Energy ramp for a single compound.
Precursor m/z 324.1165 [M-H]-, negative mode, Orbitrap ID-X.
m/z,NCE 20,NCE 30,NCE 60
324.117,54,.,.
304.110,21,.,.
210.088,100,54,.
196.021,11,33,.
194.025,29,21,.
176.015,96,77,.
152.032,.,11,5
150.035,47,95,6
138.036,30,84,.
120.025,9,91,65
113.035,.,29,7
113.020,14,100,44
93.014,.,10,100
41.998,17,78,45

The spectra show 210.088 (C9H12N3O3-) as the strongest signal at low energy, with 93.014 (C6H2F-) taking its place at high energy.
1. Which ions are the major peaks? 304.110 C15H15FN3O3-; 210.088 C9H12N3O3-; 176.015 C9H3FNO2-; 152.032 C8H4F2N-; 138.036 C7H5FNO-; 120.025 C7H3FN-; 113.035 C4H5N2O2-; 113.020 C6H3F2-
2. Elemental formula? C15H17F2N3O3
3. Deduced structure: CC1CN(C(=O)CNC(=O)c2ccc(F)cc2F)CC(=O)N1C
4. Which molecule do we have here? N-[2-(3,4-dimethyl-5-oxopiperazin-1-yl)-2-oxoethyl]-2,4-difluorobenzamide
